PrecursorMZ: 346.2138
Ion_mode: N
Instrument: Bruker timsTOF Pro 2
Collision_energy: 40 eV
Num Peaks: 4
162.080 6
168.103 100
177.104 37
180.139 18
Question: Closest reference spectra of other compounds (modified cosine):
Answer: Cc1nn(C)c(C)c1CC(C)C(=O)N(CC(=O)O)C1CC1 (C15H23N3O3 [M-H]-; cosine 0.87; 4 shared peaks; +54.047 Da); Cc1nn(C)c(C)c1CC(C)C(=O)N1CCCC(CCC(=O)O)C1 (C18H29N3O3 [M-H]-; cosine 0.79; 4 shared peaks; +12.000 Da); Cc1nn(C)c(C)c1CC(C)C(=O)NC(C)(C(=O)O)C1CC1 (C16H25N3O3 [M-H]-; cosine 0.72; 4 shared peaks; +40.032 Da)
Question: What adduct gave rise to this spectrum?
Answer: [M-H]-
Question: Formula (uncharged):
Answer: C19H29N3O3
Question: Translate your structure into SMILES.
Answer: Cc1nn(C)c(C)c1CC(C)C(=O)N1C(C(=O)O)CC2CCCCC21
